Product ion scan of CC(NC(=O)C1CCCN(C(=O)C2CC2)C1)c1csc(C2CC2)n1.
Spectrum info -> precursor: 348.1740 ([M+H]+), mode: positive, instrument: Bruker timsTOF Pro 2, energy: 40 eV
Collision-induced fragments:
Low [≤ 5 %]: 180.1027 [C10H14NO2+], 154.0495, 152.1080 [C9H14NO+]
Mid [5–30 %]: 169.0801 [C8H13N2S+], 112.0765 [C6H10NO+], 85.0110, 84.0812 [C5H10N+]
High [> 30 %]: 152.0537 [C8H10NS+]
Collision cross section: 181.0
